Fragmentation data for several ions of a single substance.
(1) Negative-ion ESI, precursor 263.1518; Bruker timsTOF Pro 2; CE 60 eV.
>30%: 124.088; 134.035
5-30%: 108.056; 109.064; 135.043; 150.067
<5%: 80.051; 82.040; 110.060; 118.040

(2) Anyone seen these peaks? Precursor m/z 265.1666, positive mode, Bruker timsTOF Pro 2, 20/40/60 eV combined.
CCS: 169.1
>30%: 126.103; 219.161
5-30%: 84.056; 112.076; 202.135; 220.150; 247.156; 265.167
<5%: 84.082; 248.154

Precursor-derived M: 264.1591 from 263.1518 as [M-H]-; 264.1593 from 265.1666 as [M+H]+.
Q: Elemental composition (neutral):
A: C13H20N4O2
Q: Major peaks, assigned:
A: from the [M-H]- precursor, 150.067 C7H8N3O-, 134.035 C6H4N3O-, 124.088 C6H10N3-, 109.064 C7H9O-, 108.056 C5H6N3-
Q: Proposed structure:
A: O=C(Nc1cc(C(C)C)n[nH]1)C1CCCCC(=O)N1
